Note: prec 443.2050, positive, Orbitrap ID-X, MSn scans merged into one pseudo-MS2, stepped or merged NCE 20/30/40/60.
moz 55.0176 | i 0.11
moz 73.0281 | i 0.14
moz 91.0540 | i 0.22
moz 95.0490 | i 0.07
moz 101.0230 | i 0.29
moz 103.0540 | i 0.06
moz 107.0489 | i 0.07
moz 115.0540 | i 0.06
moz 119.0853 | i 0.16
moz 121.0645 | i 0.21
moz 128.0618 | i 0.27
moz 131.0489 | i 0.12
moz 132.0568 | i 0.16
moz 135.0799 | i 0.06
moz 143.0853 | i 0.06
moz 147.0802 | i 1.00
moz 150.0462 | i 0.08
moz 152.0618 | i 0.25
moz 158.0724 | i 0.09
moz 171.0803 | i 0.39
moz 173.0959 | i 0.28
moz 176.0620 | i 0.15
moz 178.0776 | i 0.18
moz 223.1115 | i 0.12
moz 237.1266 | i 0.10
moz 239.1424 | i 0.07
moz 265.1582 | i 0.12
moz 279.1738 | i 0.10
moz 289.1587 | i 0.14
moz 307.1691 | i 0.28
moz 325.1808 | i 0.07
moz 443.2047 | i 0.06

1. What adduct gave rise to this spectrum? [M+H-H2O]+
2. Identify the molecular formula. C25H32O8
3. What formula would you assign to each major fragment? 171.0803 C12H11O+; 147.0802 C10H11O+; 101.0230 C4H5O3+
4. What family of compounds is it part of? Lipids and lipid-like molecules > Steroids and steroid derivatives > Pregnane steroids
5. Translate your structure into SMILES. CC12C=CC(=O)C=C1CCC1C2C(O)CC2(C)C1CCC2(O)C(=O)COC(=O)CCC(=O)O
6. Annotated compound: Prednisolone hemisuccinate
